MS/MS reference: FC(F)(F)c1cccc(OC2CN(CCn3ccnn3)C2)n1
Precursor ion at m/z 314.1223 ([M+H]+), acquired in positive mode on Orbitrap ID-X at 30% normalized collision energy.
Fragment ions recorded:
strong (>30%): 80.049 [C5H6N+] 82.065 [C5H8N+] 94.065 [C6H8N+] 108.068 123.091 [C7H11N2+] 151.098 [C7H11N4+]
medium (5-30%): 42.034 [C2H4N+] 44.049 [C2H6N+] 55.054 [C4H7+] 56.049 [C3H6N+] 67.054 [C5H7+] 68.049 [C4H6N+] 79.054 95.060 96.080 106.065 [C7H8N+] 121.076 [C7H9N2+] 202.048 [C9H7F3NO+] 245.090 [C11H12F3N2O+] 314.123 [C13H15F3N5O+]
